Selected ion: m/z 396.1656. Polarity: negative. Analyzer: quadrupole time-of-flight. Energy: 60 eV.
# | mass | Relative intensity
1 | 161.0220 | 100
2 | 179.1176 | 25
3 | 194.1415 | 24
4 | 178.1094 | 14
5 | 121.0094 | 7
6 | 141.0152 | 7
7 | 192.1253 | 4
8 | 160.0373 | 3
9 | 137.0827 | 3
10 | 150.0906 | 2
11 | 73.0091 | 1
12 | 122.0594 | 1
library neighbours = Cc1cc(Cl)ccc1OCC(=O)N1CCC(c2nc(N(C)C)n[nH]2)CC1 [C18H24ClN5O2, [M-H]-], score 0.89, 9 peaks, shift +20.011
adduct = [M-H]-
neutral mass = 397.1726
candidate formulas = C18H22F3N5O2 (+0.8 ppm), C15H23F4N5O3 (-2.1 ppm), C16H30ClFN3O3P (+7.9 ppm); 88 CHNOPSFCl formulas within 10 ppm
formula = C18H22F3N5O2
groups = amide; benzene ring; piperidine; trifluoromethyl
smiles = CN(C)c1n[nH]c(C2CCN(C(=O)COc3cccc(C(F)(F)F)c3)CC2)n1
